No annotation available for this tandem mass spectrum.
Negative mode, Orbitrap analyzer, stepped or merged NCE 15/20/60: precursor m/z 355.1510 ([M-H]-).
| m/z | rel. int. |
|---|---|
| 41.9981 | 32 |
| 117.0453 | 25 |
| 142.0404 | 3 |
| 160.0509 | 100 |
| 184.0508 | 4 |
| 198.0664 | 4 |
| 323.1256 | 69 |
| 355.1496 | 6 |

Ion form [M-H]-; neutral M computed as 355.1510 + 1.0073 = 356.1583.
There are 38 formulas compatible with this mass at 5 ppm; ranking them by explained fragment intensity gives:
C17H20N6O3 -4.0 ppm, 100%
C11H21N10O2P -1.1 ppm, 71%
C15H19F3N6O +2.9 ppm, 71%
C12H21ClN10O -1.6 ppm, 68%
Best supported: C17H20N6O3, mass error -4.0 ppm, RDBE 11.
Observed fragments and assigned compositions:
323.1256 C16H15N6O2-, loss of methanol (CH4O)
198.0664 C11H8N3O-, loss of C6H11N3O2
184.0508 C10H6N3O-, loss of C7H13N3O2
160.0509 C8H6N3O-, loss of C9H13N3O2
142.0404 C8H4N3-, loss of C9H15N3O3
117.0453 C7H5N2-, loss of C10H14N4O3
41.9981 CNO-, loss of C16H19N5O2; cyanate
Substructures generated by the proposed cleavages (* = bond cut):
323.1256 *C1CC(c2n[nH]c(=O)n2CC)N(C(=O)c2ccc3nccn3c2)C1
160.0509 *N(*)C(=O)c1ccc2nccn2c1
117.0453 *c1ccc2nccn2c1
Correct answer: CCn1c(C2CC(OC)CN2C(=O)c2ccc3nccn3c2)n[nH]c1=O with formula C17H20N6O3
